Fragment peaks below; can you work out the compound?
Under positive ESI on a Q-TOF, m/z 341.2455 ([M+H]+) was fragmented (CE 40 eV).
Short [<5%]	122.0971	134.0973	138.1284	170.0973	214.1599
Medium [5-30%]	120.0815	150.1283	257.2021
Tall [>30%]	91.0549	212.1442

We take [M+H]+, so the intact neutral weighs 341.2455 - 1.0073 = 340.2382 Da.
Only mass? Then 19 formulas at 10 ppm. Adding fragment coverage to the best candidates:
C16H29FN6O -1.4 ppm, 54%
C19H28N6 +2.0 ppm, 100%
C18H33ClN4 -3.4 ppm, 48%
C18H32N2O4 +5.9 ppm, 48%
C16H32N6S -7.9 ppm, 48%
C19H28N6 (+2.0 ppm, RDBE 9) gives the best fit to the product ions.
Consistent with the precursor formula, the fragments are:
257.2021 C17H25N2+, loss of C2H4N4
212.1442 C15H18N+, loss of C4H11N5
170.0973 C12H12N+, loss of C7H17N5
150.1283 C10H16N+, loss of C9H13N5
138.1284 C9H16N+, loss of C10H13N5
120.0815 C8H10N+, loss of C11H19N5
91.0549 C7H7+, loss of C12H22N6; benzyl/tropylium
For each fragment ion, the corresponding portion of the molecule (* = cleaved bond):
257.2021 *C(C)NC1CCCC2CN(Cc3ccccc3)CC21
212.1442 *C1CCCC2CN(Cc3ccccc3)CC12
170.0973 *CC1CN(Cc2ccccc2)CC1*
138.1284 *CN1CC2CCCC(*)C2C1
These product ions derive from C1(NC(C)c2nnnn2C)CCCC2CN(Cc3ccccc3)CC21, molecular formula C19H28N6.
